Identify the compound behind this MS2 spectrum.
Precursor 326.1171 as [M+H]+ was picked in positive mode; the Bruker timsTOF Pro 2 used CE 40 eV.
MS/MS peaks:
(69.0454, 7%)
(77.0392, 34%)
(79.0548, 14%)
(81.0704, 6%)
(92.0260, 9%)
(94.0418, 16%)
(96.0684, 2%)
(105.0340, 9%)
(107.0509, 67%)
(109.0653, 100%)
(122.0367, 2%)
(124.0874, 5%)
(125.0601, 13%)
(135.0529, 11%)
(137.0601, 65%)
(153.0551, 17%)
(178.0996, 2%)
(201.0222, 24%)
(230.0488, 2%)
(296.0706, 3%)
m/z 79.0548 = C6H7+
To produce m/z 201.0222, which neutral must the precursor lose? C6H11N3
Signature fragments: 77.0392 = phenyl
What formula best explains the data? C14H19N3O4S
Substructure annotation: methoxy; sulfonamide; benzene ring; imidazole
Canonical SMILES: COc1ccc(OC)c(S(=O)(=O)NCCCn2ccnc2)c1
